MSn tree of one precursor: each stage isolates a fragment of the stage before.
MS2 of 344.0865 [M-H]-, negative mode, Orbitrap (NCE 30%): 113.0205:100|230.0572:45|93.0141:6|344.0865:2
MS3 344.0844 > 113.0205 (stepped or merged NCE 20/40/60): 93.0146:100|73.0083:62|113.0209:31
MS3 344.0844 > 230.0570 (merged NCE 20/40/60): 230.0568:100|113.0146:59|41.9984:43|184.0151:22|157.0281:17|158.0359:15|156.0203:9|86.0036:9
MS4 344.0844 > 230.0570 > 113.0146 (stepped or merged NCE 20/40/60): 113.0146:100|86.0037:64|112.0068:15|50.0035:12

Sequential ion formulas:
C17H12F2N3O3- -(C11H9N3O3)-> C6H3F2-
C17H12F2N3O3- -(C6H4F2)-> C11H8N3O3- -(C4H7NO3)-> C7HN2-
FORMULA: C17H13F2N3O3
SMILES: CCOC(=O)c1cnn2ccc(NC(=O)c3c(F)cccc3F)cc12
